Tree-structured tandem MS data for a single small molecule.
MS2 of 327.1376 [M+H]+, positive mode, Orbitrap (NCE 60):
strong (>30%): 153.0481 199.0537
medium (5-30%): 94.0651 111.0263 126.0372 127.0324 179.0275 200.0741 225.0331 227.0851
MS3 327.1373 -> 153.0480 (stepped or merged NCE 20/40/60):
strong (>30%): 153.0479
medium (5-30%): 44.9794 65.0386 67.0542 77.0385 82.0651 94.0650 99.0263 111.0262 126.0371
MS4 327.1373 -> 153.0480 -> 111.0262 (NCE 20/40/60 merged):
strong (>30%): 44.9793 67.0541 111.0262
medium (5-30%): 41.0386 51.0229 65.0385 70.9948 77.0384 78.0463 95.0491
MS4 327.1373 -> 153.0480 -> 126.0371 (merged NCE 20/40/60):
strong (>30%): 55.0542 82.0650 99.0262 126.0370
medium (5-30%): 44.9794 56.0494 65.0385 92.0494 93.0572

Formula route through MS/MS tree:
C15H23N2O4S+ -(C8H14O4)-> C7H9N2S+ -(CH2N2)-> C6H7S+
C15H23N2O4S+ -(C8H14O4)-> C7H9N2S+ -(CHN)-> C6H8NS+
1. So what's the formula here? C15H22N2O4S
2. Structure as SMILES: CCOC(=O)C1CCc2nc(NC(=O)OC(C)(C)C)sc2C1
